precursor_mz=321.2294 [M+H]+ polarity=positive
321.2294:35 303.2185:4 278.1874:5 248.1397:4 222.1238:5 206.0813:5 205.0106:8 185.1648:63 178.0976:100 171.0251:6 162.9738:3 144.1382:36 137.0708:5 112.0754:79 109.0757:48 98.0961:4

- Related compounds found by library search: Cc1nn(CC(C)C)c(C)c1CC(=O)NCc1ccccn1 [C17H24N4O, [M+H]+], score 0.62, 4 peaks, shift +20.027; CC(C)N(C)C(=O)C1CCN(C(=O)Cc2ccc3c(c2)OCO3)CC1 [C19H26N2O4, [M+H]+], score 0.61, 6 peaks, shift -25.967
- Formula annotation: C17H28N4O2
- Key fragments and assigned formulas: 278.1874 C15H24N3O2+; 222.1238 C11H16N3O2+; 185.1648 C10H21N2O+; 178.0976 C9H12N3O+; 144.1382 C8H18NO+; 137.0708 C7H9N2O+; 112.0754 C6H10NO+; 109.0757 C6H9N2+
- SMILES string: Cc1n[nH]c(C)c1CC(=O)N1CCC(C(=O)NCC(C)C)CC1
- Which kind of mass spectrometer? Orbitrap ID-X
- Collision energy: 30% (normalized)
